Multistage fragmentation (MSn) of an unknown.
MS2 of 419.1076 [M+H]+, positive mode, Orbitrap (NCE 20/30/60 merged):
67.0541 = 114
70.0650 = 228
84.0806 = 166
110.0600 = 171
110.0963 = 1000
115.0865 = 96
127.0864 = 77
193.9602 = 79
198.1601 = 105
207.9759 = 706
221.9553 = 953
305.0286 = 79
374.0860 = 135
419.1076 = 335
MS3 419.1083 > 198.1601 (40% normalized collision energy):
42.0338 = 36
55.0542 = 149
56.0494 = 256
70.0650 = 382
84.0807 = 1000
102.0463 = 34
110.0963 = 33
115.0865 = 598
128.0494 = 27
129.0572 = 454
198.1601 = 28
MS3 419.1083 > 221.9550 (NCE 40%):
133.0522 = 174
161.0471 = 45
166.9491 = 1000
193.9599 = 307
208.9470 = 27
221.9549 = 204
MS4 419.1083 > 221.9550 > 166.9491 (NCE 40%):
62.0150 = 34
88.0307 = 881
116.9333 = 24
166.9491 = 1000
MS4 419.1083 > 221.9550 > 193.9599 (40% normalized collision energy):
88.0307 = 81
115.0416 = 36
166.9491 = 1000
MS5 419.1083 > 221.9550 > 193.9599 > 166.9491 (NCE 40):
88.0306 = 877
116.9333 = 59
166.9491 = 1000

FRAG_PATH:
C19H24BrN4O2+ -(C9H4BrNO)-> C10H20N3O+
C19H24BrN4O2+ -(C10H19N3O)-> C9H5BrNO+ -(C2HNO)-> C7H4Br+
C19H24BrN4O2+ -(C10H19N3O)-> C9H5BrNO+ -(CO)-> C8H5BrN+ -(CHN)-> C7H4Br+
- Suggest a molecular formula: C19H23BrN4O2
- Candidate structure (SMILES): NC(=O)C1CCCN1C1CCN(C(=O)c2cc3c(Br)cccc3[nH]2)CC1
- Structure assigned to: 1-[1-(4-bromo-1H-indole-2-carbonyl)piperidin-4-yl]pyrrolidine-2-carboxamide
